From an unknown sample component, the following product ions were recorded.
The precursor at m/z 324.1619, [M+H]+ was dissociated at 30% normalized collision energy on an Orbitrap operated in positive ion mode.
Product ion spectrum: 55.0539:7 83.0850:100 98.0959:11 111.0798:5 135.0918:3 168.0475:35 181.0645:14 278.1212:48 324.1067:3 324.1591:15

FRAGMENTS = 278.1212 C15H20NO2S+, 168.0475 C8H10NOS+, 83.0850 C6H11+
NEUTRAL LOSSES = C2H6O (ethanol) to 278.1212
FORMULA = C17H25NO3S
RDBE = 6
GROUPS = ester, amide, thiophene
SMILES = CCOC(=O)c1cc(C(C)C)sc1NC(=O)C1CCCCC1
